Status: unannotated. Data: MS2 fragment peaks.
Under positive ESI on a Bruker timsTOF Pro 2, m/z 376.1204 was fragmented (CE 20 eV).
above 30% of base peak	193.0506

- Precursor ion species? [M+H]+
- Exact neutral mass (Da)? 375.1118
- Write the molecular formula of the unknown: C19H18FNO6
- Groups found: carboxylic acid; amide; methoxy; benzene ring; aryl fluoride
- Any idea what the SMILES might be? COc1cc(C(=O)NC(Cc2ccc(F)cc2)C(=O)O)cc2c1OCCO2
